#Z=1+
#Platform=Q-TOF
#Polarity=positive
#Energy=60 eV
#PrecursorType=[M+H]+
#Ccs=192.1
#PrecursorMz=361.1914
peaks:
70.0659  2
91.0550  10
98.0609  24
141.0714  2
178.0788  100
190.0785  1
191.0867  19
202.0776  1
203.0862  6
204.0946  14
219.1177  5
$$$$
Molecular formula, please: C23H24N2O2
Tentative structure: O=C1CCCC(C(=O)NCC2CC3c4ccccc4C2c2ccccc23)N1
